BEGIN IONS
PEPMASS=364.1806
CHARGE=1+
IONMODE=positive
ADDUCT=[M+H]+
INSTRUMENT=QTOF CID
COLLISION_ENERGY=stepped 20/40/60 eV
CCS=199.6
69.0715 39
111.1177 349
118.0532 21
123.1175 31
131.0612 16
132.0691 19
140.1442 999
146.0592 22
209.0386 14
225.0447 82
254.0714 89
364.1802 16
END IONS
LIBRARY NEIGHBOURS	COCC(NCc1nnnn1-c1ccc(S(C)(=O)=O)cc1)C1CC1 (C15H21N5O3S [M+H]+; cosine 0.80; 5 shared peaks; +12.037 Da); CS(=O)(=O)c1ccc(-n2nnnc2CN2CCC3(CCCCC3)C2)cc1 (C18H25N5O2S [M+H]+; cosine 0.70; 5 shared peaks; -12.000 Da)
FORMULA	C17H25N5O2S
PRECURSOR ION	C17H26N5O2S+
FRAGMENTS	140.1442 C9H18N+; 111.1177 C8H15+; 69.0715 C5H9+
SMILES	CC1(C)CCCCC1NCc1nnnn1-c1ccc(S(C)(=O)=O)cc1
